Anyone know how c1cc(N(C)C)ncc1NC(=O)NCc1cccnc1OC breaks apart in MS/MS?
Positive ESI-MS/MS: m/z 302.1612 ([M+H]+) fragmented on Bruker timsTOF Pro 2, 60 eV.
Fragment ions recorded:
92.0372 4% = C5H4N2+; 92.0500 2% = C6H6N+; 94.0530 5% = C5H6N2+; 95.0607 12% = C5H7N2+; 119.0247 4% = C6H3N2O+; 120.0323 27%; 121.0401 100% = C6H5N2O+; 122.0716 4% = C6H8N3+; 123.0792 4%; 148.0512 19% = C7H6N3O+; 149.0589 34%; 162.0669 10% = C8H8N3O+; 164.0823 15% = C8H10N3O+
Ion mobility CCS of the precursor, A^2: 178.0
